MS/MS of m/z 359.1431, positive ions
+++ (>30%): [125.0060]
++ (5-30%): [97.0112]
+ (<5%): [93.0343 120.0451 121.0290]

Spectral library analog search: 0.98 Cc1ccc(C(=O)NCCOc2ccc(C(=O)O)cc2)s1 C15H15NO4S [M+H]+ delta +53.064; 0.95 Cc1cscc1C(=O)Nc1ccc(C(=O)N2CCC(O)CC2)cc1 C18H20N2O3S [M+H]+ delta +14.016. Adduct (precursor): [M+H]+. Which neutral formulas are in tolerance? C11H21ClF6N4 (-0.2 ppm), C14H25F3N2OS2 (-0.6 ppm), C19H22N2O3S (+2.0 ppm), C17H19FN6S (-4.9 ppm); 91 CHNOPSFCl formulas within 10 ppm. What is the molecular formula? C19H22N2O3S. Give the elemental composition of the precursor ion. C19H23N2O3S+. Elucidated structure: Cc1cc(C(=O)Nc2ccc(C(=O)N(C)C3CCOCC3)cc2)cs1. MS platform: Bruker timsTOF Pro 2. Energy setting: 60 eV. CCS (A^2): 197.5.
